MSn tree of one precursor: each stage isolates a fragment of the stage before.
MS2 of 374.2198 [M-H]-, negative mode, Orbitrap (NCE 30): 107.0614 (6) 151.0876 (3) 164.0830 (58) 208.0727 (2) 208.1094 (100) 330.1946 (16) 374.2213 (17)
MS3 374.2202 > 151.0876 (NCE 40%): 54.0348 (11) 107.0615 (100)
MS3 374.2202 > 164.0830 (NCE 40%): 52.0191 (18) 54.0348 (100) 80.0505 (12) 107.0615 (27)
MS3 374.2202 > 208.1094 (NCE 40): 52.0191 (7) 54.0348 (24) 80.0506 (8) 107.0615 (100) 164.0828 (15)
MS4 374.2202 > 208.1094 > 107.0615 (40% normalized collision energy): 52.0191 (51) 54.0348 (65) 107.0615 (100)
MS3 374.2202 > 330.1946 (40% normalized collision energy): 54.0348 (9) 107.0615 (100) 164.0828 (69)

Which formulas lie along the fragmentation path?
C19H28N5O3- -(C11H17N3O2)-> C8H11N2O-
C19H28N5O3- -(C11H18N2O2)-> C8H10N3O-
C19H28N5O3- -(C9H14N2O)-> C10H14N3O2- -(C4H7NO2)-> C6H7N2-
C19H28N5O3- -(C2H4O)-> C17H24N5O2-
Composition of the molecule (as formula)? C19H29N5O3
Write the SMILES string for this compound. COCCn1nc(C)c(CN(C)C(=O)c2n[nH]c3c2CC(C)OC3C)c1C
